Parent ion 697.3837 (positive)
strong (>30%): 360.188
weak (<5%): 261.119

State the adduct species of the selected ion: [2M+Na]+
Monoisotopic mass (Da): 337.1977
Deduce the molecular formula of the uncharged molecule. C15H26F3N3O2
Best-matching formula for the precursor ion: C30H52F6N6NaO4+
Substructure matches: amide; urea; piperidine; trifluoromethyl
Proposed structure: CC(C)CNC(=O)N1CCCC(C(=O)N(C)CCC(F)(F)F)C1
MS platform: Bruker timsTOF Pro 2
Collision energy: 60 eV
CCS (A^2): 248.6
